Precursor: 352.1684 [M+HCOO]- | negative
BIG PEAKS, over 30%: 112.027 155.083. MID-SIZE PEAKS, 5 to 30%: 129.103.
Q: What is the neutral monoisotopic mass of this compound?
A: 307.1696
Q: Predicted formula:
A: C16H22FN3O2
Q: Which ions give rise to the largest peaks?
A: 155.083 C7H11N2O2-, 129.103 C6H13N2O-, 112.027 C4H4N2O2-
Q: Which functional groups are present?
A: amide; urea; benzene ring; aryl fluoride
Q: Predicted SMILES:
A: CNC(=O)C(NC(=O)NC1CC1c1ccc(F)cc1)C(C)C
Q: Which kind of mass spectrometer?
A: Bruker timsTOF Pro 2
Q: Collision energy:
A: 40 eV
Q: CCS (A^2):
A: 187.6
